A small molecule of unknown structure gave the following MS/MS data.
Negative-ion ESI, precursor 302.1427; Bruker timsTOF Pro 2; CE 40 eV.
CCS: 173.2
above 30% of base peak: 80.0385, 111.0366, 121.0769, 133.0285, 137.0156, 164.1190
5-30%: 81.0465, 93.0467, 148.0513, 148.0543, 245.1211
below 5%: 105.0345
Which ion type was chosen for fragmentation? [M-H]-. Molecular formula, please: C15H18FN5O. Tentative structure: CN(CC1CCc2nccn2C1)C(=O)Nc1ccncc1F.
